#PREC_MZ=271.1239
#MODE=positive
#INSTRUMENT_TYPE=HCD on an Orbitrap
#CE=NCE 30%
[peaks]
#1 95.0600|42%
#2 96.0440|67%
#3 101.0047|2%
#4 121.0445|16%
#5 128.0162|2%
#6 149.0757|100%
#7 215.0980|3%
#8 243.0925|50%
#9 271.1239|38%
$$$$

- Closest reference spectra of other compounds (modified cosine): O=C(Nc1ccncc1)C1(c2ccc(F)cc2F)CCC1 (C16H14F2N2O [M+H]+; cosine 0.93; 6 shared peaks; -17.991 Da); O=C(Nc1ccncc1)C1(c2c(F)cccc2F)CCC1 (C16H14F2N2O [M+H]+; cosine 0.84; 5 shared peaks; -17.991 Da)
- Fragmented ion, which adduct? [M+H]+
- What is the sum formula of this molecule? C16H15FN2O
- Interpreted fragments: 243.0925 C14H12FN2O+, 149.0757 C10H10F+, 96.0440 C5H6NO+
- Proposed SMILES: O=C(Nc1ccncc1)C1(c2ccc(F)cc2)CCC1
